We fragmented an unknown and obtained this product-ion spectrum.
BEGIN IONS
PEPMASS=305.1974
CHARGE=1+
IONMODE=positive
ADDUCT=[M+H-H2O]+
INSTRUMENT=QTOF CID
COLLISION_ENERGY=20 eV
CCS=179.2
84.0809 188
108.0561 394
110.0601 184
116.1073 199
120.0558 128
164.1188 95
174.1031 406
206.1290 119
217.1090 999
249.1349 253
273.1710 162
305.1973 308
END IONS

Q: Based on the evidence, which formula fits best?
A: C16H26N4O3
Q: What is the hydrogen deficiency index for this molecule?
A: 6
Q: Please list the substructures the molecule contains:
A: alcohol, methoxy, nitrile, urea
Q: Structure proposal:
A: COCCC(C)(O)CNC(=O)Nc1cc(C#N)cn1C(C)(C)C
